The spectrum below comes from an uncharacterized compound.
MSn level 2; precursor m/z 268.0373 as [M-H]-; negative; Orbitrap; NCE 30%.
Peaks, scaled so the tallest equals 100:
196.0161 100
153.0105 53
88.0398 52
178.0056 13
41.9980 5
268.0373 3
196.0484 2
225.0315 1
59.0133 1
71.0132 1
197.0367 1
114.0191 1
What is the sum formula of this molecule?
C12H12ClNO4
Which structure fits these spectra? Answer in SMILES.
O=C(O)CCNC(=O)C1Cc2cc(Cl)ccc2O1
